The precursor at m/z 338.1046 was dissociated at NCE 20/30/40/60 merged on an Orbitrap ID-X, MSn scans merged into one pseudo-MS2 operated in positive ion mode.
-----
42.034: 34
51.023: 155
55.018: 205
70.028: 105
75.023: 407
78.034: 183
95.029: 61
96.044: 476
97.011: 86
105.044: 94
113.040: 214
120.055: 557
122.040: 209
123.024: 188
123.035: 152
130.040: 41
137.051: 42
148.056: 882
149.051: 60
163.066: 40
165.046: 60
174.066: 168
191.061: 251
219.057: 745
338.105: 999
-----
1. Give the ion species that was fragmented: [M+H]+
2. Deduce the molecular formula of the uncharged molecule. C17H12FN5O2
3. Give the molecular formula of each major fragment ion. 191.061 C10H8FN2O+, 174.066 C9H8N3O+, 165.046 C8H6FN2O+, 149.051 C8H6FN2+, 120.055 C6H6N3+, 95.029 C6H4F+, 78.034 C5H4N+, 75.023 C6H3+
4. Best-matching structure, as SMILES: Fc1ccccc1-c1nnc(CCc2nc(-c3ccccn3)no2)o1
